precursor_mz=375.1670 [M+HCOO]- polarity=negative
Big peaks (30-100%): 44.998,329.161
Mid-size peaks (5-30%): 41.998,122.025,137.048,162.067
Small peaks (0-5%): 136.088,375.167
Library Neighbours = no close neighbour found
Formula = C17H22N4O3
Fragments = 329.161 C17H21N4O3-, 137.048 C7H7NO2-, 41.998 CNO-
Rdbe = 9
Smiles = CCOc1ccc(NC(=O)NC2CCc3[nH]ncc3C2)cc1OC
Instrument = Orbitrap ID-X
Collision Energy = merged NCE 15/20/60
